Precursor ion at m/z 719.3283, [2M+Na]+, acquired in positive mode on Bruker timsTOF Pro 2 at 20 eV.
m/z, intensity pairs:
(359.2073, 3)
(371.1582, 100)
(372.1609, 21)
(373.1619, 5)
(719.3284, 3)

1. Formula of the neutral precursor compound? C18H24N2O5
2. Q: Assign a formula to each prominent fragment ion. 371.1582 C18H24N2NaO5+
